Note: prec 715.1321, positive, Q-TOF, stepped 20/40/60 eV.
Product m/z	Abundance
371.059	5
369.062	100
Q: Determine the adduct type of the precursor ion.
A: [2M+Na]+
Q: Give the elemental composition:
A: C13H13F3N4O2S
Q: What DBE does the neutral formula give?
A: 8
